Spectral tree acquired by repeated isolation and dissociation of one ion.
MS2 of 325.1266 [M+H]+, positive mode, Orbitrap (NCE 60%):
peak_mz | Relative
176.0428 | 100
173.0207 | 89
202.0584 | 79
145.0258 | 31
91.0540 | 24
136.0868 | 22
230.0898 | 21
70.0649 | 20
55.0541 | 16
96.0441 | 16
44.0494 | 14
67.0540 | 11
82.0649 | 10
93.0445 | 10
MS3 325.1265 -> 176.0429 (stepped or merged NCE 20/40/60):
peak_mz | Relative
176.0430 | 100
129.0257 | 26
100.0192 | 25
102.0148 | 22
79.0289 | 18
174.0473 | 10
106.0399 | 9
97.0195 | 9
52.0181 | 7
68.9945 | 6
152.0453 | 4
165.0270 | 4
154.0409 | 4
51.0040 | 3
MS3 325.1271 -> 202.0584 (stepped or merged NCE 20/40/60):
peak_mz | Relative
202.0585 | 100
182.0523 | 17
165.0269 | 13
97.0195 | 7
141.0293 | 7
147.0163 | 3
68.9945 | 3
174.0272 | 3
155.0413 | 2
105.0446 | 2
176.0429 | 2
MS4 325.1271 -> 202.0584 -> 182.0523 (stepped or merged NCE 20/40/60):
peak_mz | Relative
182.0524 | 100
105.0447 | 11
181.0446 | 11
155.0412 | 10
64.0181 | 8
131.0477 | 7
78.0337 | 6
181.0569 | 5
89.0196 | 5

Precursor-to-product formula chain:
C15H16F3N4O+ -(C9H11NO)-> C6H5F3N3+
C15H16F3N4O+ -(C7H9NO)-> C8H7F3N3+ -(FH)-> C8H6F2N3+
1. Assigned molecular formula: C15H15F3N4O
2. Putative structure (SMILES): FC(F)(F)c1ccnc(N2CCC(COc3ccccn3)C2)n1
